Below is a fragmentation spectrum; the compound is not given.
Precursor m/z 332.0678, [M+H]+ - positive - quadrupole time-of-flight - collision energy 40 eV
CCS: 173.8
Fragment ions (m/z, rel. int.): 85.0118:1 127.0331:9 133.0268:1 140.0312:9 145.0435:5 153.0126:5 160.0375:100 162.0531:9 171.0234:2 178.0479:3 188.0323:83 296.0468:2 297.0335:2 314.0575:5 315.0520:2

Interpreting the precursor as [M+H]+ gives M = 332.0678 - 1.0073, i.e. 331.0605 Da.
With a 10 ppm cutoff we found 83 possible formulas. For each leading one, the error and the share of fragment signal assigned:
C13H12F3N3O2S +0.9 ppm, 99%
C11H9N9O2S +1.6 ppm, 99%
C10H13F4N3O3S -2.6 ppm, 99%
C9H11FN7O4P +3.3 ppm, 99%
C9H14N7O3PS -3.4 ppm, 99%
Tie-break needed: C13H12F3N3O2S = C11H9N9O2S on fragment coverage. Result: C13H12F3N3O2S (+0.9 ppm, RDBE 8).
Identify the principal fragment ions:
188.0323 C8H5F3NO+, loss of C5H8N2OS
162.0531 C7H7F3N+, loss of C6H6N2O2S
160.0375 C7H5F3N+, loss of C6H8N2O2S
145.0435 C5H9N2OS+, loss of C8H4F3NO
140.0312 C7H4F2N+, loss of C6H9FN2O2S
Fragments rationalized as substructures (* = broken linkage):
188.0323 *C(=O)c1cc(C(F)(F)F)cnc1C
162.0531 *c1cc(C(F)(F)F)cnc1C
160.0375 *c1cc(C(F)(F)F)cnc1C
145.0435 *Nc1nc(CCO)cs1
On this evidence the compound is N-[4-(2-hydroxyethyl)-1,3-thiazol-2-yl]-2-methyl-5-(trifluoromethyl)pyridine-3-carboxamide (C13H12F3N3O2S), SMILES Cc1ncc(C(F)(F)F)cc1C(=O)Nc1nc(CCO)cs1.
